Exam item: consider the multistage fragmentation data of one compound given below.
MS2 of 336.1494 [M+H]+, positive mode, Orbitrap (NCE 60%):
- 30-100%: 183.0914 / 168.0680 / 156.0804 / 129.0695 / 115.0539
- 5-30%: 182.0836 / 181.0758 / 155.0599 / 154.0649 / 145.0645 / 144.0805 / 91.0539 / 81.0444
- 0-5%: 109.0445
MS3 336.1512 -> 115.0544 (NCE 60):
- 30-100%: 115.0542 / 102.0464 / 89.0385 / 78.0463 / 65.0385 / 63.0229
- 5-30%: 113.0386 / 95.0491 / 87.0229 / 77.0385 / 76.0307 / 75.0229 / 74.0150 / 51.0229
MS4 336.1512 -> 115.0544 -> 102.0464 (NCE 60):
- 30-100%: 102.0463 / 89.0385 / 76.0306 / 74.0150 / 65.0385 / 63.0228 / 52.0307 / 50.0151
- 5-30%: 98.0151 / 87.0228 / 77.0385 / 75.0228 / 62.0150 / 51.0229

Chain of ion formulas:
C20H19FN3O+ -(C11H12FN3O)-> C9H7+ -(CH)-> C8H6+
FORMULA: C20H18FN3O
SMILES: O=C(Cc1ccccc1F)N1CCc2[nH]cnc2C1c1ccccc1
NAME: 2-(2-FLUOROPHENYL)-1-{4-PHENYL-1H,4H,5H,6H,7H-IMIDAZO[4,5-C]PYRIDIN-5-YL}ETHAN-1-ONE
